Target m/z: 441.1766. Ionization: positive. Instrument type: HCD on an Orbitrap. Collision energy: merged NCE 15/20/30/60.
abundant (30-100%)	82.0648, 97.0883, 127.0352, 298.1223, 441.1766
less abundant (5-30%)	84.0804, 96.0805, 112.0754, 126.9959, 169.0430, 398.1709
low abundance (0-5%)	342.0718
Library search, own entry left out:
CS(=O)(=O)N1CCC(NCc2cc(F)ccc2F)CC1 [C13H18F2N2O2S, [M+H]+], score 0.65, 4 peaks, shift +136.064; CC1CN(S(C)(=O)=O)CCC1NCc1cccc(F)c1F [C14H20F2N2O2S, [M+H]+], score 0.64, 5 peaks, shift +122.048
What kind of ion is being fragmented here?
[M+H]+
Formulas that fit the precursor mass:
C20H26F2N4O3S (-0.1 ppm), C15H29F5N4OS2 (-2.2 ppm), C15H21FN10O5 (+2.9 ppm), C11H25F4N8O4P (+4.7 ppm); 104 CHNOPSFCl formulas within 5 ppm
Which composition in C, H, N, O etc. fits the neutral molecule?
C20H26F2N4O3S
Report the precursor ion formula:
C20H27F2N4O3S+
What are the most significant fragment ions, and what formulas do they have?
298.1223 C13H20N3O3S+; 127.0352 C7H5F2+; 97.0883 C6H11N+; 84.0804 C5H10N+; 82.0648 C5H8N+
Any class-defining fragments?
84.0804 = tetrahydropyridinium (piperidine type)
Can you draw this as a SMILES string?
C1CN(S(=O)(=O)c2nn(CCC)cc2C(=O)NCc2ccc(F)cc2F)CCC1C
Name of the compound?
N-[(2,4-DIFLUOROPHENYL)METHYL]-3-[(4-METHYLPIPERIDIN-1-YL)SULFONYL]-1-PROPYL-1H-PYRAZOLE-4-CARBOXAMIDE
